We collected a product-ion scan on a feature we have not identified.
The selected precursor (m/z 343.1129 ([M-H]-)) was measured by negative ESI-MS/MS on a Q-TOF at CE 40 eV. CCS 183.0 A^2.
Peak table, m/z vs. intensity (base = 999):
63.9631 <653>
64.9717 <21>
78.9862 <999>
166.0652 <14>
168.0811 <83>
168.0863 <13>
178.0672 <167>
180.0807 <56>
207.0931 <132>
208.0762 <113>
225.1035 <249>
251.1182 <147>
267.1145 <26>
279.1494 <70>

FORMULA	C18H20N2O3S
SMILES	O=C(CNc1ccccc1-c1ccccc1)NC1CCS(=O)(=O)C1
